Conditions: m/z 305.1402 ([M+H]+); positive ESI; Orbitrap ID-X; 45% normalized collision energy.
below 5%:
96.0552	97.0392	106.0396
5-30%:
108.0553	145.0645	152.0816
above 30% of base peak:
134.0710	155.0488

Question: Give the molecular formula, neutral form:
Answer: C18H16N4O
Question: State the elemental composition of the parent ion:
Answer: C18H17N4O+
Question: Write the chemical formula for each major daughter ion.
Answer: 155.0488 C11H7O+, 134.0710 C7H8N3+, 108.0553 C5H6N3+
Question: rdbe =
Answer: 13
Question: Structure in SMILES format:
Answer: O=C(c1cccc2ccccc12)N1CC(Nc2ncccn2)C1
